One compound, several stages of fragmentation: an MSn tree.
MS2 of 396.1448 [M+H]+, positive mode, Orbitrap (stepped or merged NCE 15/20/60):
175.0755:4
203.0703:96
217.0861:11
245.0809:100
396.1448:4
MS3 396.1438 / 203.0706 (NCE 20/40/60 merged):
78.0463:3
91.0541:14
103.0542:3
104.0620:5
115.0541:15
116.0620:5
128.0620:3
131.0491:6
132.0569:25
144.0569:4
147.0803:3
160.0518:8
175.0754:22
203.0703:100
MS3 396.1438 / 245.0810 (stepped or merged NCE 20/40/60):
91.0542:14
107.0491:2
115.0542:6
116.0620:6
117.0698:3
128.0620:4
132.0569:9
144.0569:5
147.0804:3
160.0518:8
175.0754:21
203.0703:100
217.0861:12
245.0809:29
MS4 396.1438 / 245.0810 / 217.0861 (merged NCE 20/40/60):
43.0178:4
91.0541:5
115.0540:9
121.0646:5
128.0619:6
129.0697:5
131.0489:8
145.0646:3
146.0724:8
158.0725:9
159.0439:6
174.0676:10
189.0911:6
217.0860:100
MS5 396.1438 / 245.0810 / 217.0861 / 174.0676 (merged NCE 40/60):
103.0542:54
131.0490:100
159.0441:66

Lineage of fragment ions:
C22H22NO6+, minus C10H11NO3 gives C12H11O3+
C22H22NO6+, minus C8H9NO2 gives C14H13O4+, minus CO gives C13H13O3+, minus C2H3O gives C11H10O2+
Which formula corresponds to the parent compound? C22H21NO6
What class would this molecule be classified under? Organic acids and derivatives / Carboxylic acids and derivatives
Annotated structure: COc1ccc2c(C)c(CCC(=O)NC(C(=O)O)c3ccccc3)c(=O)oc2c1
Molecule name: 2-[3-(7-METHOXY-4-METHYL-2-OXO-2H-CHROMEN-3-YL)PROPANAMIDO]-2-PHENYLACETIC ACID
